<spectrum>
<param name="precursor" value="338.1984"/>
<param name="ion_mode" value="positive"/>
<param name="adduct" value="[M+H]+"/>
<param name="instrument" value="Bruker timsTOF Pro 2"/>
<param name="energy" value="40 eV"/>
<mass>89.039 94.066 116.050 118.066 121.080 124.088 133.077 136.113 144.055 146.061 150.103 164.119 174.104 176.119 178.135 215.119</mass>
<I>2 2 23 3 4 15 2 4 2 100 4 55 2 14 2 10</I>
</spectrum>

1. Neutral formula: C19H23N5O
2. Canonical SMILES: COc1cc(C#N)ccc1CN1CCCC1c1ccc(N(C)C)nn1
